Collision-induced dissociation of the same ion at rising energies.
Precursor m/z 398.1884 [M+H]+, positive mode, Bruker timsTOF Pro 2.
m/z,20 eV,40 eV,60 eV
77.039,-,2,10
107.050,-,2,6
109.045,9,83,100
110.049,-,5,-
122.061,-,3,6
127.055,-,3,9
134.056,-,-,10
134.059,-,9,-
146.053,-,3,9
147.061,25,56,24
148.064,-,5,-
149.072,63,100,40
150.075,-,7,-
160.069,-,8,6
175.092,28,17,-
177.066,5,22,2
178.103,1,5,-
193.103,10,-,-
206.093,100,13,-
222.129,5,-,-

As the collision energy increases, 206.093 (C10H12N3O2+) gives way to 109.045 (C7H6F+) as the dominant ion.
Anyone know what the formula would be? C22H24FN3O3. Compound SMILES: COc1ccc(-c2noc(CNC3(Cc4ccc(F)cc4)CCOCC3)n2)cc1.
